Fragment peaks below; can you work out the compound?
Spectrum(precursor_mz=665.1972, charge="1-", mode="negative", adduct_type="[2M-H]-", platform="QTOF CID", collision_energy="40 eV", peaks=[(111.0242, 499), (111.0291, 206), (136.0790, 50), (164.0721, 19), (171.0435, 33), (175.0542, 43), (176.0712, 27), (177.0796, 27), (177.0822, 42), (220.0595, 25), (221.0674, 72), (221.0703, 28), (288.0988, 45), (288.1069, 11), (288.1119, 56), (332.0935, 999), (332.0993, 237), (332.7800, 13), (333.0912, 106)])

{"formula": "C17H16FNO5", "groups": "carboxylic acid; amide; benzene ring; pyrrolidine; furan; aryl fluoride", "smiles": "O=C(O)C1CCCN1C(=O)c1ccc(COc2ccc(F)cc2)o1", "name": "(2R)-1-{5-[(4-fluorophenoxy)methyl]furan-2-carbonyl}pyrrolidine-2-carboxylic acid"}
